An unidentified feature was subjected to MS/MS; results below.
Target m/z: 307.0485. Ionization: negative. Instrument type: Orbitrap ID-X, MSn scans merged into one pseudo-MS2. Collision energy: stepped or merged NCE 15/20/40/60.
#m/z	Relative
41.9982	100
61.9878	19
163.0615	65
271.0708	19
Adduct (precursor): [M+Cl]-. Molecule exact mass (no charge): 272.0789. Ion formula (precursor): C9H13Cl2N6O2-. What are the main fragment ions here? 271.0708 C9H12ClN6O2-, 41.9982 CNO-. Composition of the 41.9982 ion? CNO-. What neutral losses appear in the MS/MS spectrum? ClH (hydrogen chloride) to 271.0708. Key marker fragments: 41.9982 = cyanate. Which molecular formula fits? C9H13ClN6O2. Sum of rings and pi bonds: 6. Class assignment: Pyrimidines and pyrimidine derivatives. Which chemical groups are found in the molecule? urea, pyrimidine. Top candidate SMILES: Cc1ncc(CNC(=O)N(CCCl)N=O)c(N)n1. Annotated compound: Nimustine.
